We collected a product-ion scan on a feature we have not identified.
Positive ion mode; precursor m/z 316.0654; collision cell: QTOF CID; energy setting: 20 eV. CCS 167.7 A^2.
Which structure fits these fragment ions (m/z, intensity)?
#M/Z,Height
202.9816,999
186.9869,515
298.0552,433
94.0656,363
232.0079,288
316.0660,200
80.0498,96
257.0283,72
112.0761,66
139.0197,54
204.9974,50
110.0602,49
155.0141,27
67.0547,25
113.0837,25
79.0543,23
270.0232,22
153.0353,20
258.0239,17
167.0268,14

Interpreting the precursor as [M+H]+ gives M = 316.0654 - 1.0073, i.e. 315.0581 Da.
Elemental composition C13H14FNO5S (+1.4 ppm, RDBE 7), picked from 62 formulas within 10 ppm.
Formulas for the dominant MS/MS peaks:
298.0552 C13H13FNO4S+, loss of water (H2O)
232.0079 C8H7FNO4S+, loss of C5H8O
202.9816 C7H4FO4S+, loss of C6H11NO
186.9869 C7H4FO3S+, loss of C6H11NO2
94.0656 C6H8N+, loss of C7H7FO5S
Portions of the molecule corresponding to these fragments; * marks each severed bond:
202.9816 *S(=O)(=O)c1ccc(C(=O)O)cc1F
186.9869 *C(=O)c1ccc(S(*)(=O)=O)c(F)c1
94.0656 *N1CC(*)(C2CC2)C1
The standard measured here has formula C13H14FNO5S and structure O=C(O)c1ccc(S(=O)(=O)N2CC(O)(C3CC3)C2)c(F)c1.
